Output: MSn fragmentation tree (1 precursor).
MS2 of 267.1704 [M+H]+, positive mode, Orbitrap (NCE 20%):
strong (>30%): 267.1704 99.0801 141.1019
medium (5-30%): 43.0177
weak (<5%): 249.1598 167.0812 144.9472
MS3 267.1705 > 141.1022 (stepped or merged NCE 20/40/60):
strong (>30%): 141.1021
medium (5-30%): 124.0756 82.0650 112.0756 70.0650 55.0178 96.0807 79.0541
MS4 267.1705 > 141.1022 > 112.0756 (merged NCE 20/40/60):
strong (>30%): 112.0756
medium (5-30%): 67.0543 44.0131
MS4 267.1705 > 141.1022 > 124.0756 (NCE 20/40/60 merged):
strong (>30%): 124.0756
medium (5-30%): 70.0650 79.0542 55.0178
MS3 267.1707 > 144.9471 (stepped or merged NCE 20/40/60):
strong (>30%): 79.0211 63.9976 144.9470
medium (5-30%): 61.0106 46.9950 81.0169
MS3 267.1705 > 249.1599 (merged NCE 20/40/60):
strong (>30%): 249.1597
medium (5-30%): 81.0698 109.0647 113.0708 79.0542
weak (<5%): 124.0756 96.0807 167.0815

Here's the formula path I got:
C14H23N2O3+ -(C7H10O2)-> C7H13N2O+ -(CH3N)-> C6H10NO+
C14H23N2O3+ -(C7H10O2)-> C7H13N2O+ -(H3N)-> C7H10NO+
C14H23N2O3+ -(H2O)-> C14H21N2O2+
Proposed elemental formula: C14H22N2O3. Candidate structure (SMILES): CC1CC(C)C(C(=O)N2CCC3(CNC(=O)C3)C2)O1.
